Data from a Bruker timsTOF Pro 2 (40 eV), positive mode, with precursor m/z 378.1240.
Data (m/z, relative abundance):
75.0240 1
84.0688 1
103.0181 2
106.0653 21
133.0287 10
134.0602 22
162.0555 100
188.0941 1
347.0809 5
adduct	[M+H]+
neutral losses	CH5N (methylamine) to 347.0809
formula	C16H19N5O4S
rdbe	10
groups	amide, sulfonamide, benzene ring, piperazine, pyrazole
name	N-methyl-3-[4-(1H-pyrazole-3-sulfonyl)piperazine-1-carbonyl]benzamide
smiles	S(=O)(=O)(c1cc[nH]n1)N1CCN(C(=O)c2cccc(C(=O)NC)c2)CC1
